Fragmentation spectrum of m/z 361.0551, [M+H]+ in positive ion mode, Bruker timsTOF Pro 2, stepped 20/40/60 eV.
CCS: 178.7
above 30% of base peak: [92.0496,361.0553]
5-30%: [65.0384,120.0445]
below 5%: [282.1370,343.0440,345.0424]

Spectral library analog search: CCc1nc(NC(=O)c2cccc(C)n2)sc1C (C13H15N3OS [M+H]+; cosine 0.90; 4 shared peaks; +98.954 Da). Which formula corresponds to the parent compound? C17H17BrN2O2. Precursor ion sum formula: C17H18BrN2O2+. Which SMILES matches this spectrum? Cc1cccc(C(=O)N2CC(C)(C)Oc3cc(Br)ccc32)n1.
